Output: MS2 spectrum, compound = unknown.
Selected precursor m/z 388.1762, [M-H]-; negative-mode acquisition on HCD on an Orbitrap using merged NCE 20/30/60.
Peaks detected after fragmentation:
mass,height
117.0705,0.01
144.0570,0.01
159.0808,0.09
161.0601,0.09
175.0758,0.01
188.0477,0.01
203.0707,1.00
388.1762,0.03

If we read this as [M-H]-, the neutral should be 388.1762 + 1.0073 = 389.1835 Da.
Exam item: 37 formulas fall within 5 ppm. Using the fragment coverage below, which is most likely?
C19H29F2NO3S -0.4 ppm, 100%
C21H27NO6 -0.9 ppm, 100%
C15H28N5O5P +1.7 ppm, 100%
C14H27N7O4S -2.7 ppm, 100%
C14H24FN7O5 +3.0 ppm, 100%
Parsimony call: C21H27NO6 (-0.9 ppm, RDBE 9) beats C15H28N5O5P, which covers the fragments equally but needs more heteroatom kinds.
Can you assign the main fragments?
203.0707 C12H11O3-, loss of C9H15NO3
161.0601 C10H9O2-, loss of C11H17NO4
159.0808 C11H11O-, loss of C10H15NO5
The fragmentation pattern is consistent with Cc1c(C)c2ccc(OC(C)C(=O)NC(CC(C)C)C(=O)O)c(C)c2oc1=O, formula C21H27NO6.
